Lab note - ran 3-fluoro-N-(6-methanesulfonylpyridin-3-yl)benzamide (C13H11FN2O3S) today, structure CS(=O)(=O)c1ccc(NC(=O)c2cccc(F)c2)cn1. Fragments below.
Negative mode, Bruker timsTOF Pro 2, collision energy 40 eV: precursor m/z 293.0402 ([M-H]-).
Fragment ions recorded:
over 30%: 214.0550 [C12H7FN2O-]
5 to 30%: 213.0476 [C12H6FN2O-], 91.0307 [C5H3N2-], 293.0422 [C13H10FN2O3S-]
up to 5%: 118.0168 [C6H2N2O-], 135.0201, 119.0245 [C6H3N2O-], 185.0527 [C11H6FN2-], 95.0299 [C6H4F-]
